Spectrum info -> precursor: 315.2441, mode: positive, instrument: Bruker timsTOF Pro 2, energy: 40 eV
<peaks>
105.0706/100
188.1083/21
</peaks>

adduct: [M+H]+
neutral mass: 314.2358
candidate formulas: C19H35ClO (-2.6 ppm), C20H30N2O (+3.2 ppm), C10H28F2N8O (+4.5 ppm); 8 CHNOPSFCl formulas within 10 ppm
formula: C20H30N2O
fragments: 188.1083 C12H14NO+; 105.0706 C8H9+
smiles: CC(NCc1ccccc1CN1CCCC1=O)C1CCCCC1
